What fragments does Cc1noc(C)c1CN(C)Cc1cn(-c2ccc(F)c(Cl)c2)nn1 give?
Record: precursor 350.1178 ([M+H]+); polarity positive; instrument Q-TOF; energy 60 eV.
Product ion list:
strong (>30%): 68.0506 [C4H6N+] 126.0346 146.0406 147.0483 182.0175
medium (5-30%): 110.0607 [C6H8NO+] 120.0367 154.0404 [C9H4N3+]
